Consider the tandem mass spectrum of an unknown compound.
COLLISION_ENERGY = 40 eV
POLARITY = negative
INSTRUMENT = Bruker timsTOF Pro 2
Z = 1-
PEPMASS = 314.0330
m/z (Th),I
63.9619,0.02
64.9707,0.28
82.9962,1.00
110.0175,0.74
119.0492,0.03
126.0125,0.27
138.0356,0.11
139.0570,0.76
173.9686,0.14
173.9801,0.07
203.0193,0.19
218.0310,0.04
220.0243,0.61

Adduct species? [M-H]-. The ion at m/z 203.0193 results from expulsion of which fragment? C5H5NS. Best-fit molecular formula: C13H14FNO3S2. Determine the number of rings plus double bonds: 7. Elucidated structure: CCOc1cc(S(=O)(=O)NCc2cccs2)ccc1F. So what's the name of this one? 3-ethoxy-4-fluoro-N-[(thiophen-2-yl)methyl]benzene-1-sulfonamide.
